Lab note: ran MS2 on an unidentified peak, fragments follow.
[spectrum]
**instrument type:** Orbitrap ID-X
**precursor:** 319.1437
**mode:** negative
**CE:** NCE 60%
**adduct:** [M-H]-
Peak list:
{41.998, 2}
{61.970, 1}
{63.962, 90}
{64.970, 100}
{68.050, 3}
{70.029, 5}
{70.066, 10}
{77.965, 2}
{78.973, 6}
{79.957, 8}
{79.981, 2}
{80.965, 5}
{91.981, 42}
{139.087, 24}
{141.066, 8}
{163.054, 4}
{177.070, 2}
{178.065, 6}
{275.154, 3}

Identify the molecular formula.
C12H24N4O4S
What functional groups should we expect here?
carboxylic acid; tertiary amine; sulfonamide; piperazine
Canonical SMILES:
CC(C(=O)O)N1CCN(S(=O)(=O)N2CCN(C)CC2)CC1
